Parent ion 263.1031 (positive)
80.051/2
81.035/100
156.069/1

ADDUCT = [M+H]+
FORMULA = C13H14N2O4
SMILES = N(C)(Cc1ccoc1)C(=O)c1noc2c1COCC2
INSTRUMENT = Bruker timsTOF Pro 2
COLLISION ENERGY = 60 eV
CCS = 155.7
